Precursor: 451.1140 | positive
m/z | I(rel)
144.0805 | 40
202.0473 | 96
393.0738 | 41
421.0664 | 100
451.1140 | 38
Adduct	[M+Na]+
Formula	C21H21ClN4O4
Fragments	421.0664 C19H15ClN4NaO4+, 393.0738 C20H14ClN4O3+, 202.0473 C9H9NNaO3+
Groups	amide; methoxy; benzene ring; pyrazole; aryl chloride
Smiles	COc1ccc(C=NNC(=O)c2ccn(Cc3ccc(Cl)cc3)n2)c(OC)c1OC
Instrument	Orbitrap ID-X
Collision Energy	NCE 45%
